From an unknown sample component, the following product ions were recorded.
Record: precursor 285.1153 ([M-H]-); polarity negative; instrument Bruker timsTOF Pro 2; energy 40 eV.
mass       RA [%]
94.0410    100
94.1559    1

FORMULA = C15H15FN4O
GROUPS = amide, benzene ring, pyrimidine, aryl fluoride
SMILES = Nc1ncncc1C(=O)NCC1(c2ccc(F)cc2)CC1
